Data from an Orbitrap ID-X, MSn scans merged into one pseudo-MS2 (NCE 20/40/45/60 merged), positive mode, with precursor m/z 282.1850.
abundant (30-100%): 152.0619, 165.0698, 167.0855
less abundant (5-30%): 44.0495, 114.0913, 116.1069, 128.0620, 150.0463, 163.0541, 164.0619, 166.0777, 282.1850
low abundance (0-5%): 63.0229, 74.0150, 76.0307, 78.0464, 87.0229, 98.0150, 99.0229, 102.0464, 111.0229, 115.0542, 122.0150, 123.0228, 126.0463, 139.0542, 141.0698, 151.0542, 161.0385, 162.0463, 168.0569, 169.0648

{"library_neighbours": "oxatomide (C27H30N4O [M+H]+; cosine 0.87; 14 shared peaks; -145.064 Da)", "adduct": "[M+H]+", "formula": "C19H23NO", "class": "Benzenoids > Benzene and substituted derivatives > Diphenylmethanes", "groups": "tertiary amine; benzene ring; piperidine", "smiles": "CN1CCC(OC(c2ccccc2)c2ccccc2)CC1", "name": "diphenylpyraline"}
